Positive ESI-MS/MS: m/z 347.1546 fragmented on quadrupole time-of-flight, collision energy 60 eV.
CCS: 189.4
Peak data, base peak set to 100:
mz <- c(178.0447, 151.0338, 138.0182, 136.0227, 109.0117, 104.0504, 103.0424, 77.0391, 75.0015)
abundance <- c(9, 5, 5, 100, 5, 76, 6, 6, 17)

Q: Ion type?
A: [M+H]+
Q: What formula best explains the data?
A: C17H22N4O2S
Q: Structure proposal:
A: CCC(NC(=O)Nc1nc(-c2ccccc2)ns1)C1CCOCC1
Q: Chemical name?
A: 1-[1-(oxan-4-yl)propyl]-3-(3-phenyl-1,2,4-thiadiazol-5-yl)urea
